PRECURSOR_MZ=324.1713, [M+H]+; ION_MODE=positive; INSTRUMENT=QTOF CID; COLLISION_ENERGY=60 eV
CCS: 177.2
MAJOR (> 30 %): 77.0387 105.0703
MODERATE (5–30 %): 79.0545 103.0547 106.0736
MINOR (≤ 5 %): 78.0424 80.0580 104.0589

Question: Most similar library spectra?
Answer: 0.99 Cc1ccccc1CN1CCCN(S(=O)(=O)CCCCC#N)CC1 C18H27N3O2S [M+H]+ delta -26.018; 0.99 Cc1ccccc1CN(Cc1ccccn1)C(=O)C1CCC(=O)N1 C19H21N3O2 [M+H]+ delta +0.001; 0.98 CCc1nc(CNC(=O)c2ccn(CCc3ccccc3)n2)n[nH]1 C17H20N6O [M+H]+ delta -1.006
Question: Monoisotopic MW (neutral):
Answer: 323.1634
Question: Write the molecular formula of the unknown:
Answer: C19H21N3O2
Question: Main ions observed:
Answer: 105.0703 C8H9+, 79.0545 C6H7+, 77.0387 C6H5+
Question: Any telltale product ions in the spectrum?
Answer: 77.0387 = phenyl
Question: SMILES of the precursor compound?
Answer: Cc1ccccc1CNc1ccccc1NC(=O)C1CCC(=O)N1
